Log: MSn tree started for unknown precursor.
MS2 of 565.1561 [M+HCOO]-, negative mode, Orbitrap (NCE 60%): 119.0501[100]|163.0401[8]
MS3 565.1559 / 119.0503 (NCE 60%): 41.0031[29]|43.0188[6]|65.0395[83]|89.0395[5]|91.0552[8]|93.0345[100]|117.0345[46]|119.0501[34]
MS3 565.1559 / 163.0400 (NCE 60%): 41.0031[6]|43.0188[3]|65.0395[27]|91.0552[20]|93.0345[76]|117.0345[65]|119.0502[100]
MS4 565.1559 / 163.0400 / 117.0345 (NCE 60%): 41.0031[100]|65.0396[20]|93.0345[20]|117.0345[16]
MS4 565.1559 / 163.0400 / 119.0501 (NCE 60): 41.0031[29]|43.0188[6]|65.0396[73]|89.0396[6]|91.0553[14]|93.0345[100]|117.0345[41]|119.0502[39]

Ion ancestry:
C26H29O14-, minus C18H22O13 gives C8H7O-
C26H29O14-, minus C17H22O11 gives C9H7O3-, minus CH2O2 gives C8H5O-
C26H29O14-, minus C17H22O11 gives C9H7O3-, minus CO2 gives C8H7O-
{"formula": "C25H28O12", "class": "Tannins / Hydrolyzable tannins", "smiles": "COc1cc(C(=O)OCC2OC(Oc3ccccc3C=CC(=O)O)C(O)C(O)C2O)cc(OC)c1OC"}
